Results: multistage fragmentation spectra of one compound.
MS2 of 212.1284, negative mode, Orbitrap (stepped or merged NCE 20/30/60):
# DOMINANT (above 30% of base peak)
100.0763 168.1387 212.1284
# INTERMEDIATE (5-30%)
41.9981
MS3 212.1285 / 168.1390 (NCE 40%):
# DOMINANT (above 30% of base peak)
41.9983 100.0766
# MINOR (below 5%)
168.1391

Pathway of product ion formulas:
C11H18NO3-, minus CO2 gives C10H18NO-
{"adduct": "[M-H]-", "formula": "C11H19NO3", "smiles": "CC(C)(C)C(=O)N1CCCC(C(=O)O)C1"}
